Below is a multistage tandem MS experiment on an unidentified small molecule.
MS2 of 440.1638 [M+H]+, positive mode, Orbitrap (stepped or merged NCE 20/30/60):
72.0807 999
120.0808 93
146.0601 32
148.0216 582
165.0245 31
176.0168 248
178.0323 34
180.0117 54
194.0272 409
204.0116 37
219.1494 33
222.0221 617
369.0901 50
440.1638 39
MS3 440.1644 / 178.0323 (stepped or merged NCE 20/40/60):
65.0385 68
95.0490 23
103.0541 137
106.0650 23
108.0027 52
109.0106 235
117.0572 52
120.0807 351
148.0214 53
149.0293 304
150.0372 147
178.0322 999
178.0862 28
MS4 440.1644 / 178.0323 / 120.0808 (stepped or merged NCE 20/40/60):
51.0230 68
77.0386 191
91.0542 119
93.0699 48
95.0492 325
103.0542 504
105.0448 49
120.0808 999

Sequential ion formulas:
C23H26N3O4S+, minus C14H18N2O3 gives C9H8NOS+
1. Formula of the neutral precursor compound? C23H25N3O4S
2. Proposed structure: O=C(NC(Cc1ccccc1)C(=O)N1CCCC1)C(O)C(O)c1nc2ccccc2s1
